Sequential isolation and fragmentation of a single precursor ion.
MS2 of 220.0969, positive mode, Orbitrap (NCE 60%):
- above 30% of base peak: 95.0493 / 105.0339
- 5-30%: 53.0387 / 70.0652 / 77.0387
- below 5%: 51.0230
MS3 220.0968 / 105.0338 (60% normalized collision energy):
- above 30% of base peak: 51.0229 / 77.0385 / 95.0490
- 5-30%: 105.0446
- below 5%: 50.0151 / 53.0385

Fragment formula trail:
C12H14NO3+, minus C5H9NO2 gives C7H5O+
{"adduct": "[M+H]+", "formula": "C12H13NO3", "name": "1-benzoylpyrrolidine-2-carboxylic acid", "smiles": "O=C(O)C1CCCN1C(=O)c1ccccc1"}
